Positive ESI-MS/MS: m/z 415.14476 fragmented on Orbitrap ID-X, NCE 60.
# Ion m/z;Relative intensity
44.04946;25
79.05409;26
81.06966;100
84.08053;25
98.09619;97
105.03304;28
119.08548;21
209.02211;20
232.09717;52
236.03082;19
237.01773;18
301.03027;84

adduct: [M+H]+
neutral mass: 414.1378
candidate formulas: C17H20F6N2O3 (-0.8 ppm), C13H26ClF3N2O7 (-1.4 ppm), C12H24ClF5N6S (-4.1 ppm), C23H18F4N2O (+4.7 ppm); 91 CHNOPSFCl formulas within 5 ppm
formula: C17H20F6N2O3
fragments: 301.03027 C11H7F6O3+; 232.09717 C13H14NO3+; 105.03304 C7H5O+; 98.09619 C6H12N+; 84.08053 C5H10N+; 81.06966 C6H9+; 79.05409 C6H7+; 44.04946 C2H6N+
diagnostic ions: 105.03304 = benzoyl, 84.08053 = tetrahydropyridinium (piperidine type)
class: Benzoic acids and derivatives
name: flecainide
smiles: O=C(NCC1CCCCN1)c1cc(OCC(F)(F)F)ccc1OCC(F)(F)F
